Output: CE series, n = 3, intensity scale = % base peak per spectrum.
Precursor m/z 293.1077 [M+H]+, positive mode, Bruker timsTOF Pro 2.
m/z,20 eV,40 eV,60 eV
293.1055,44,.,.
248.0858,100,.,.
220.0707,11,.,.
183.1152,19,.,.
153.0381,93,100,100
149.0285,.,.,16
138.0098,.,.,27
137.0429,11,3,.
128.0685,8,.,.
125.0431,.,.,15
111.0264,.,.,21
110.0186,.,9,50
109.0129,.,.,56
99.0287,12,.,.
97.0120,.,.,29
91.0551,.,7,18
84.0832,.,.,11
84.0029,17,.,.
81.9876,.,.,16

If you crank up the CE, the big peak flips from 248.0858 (C12H14N3OS+) to 153.0381 (C8H9OS+).
{"fragments": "248.0858 C12H14N3OS+; 153.0381 C8H9OS+; 149.0285 C8H7NS+; 137.0429 C8H9S+; 125.0431 C7H9S+; 111.0264 C6H7S+; 110.0186 C6H6S+; 97.0120 C5H5S+", "formula": "C13H16N4O2S", "smiles": "CCc1sc(C(=O)Nc2cnn(CC(N)=O)c2)cc1C", "name": "N-[1-(carbamoylmethyl)-1H-pyrazol-4-yl]-5-ethyl-4-methylthiophene-2-carboxamide"}
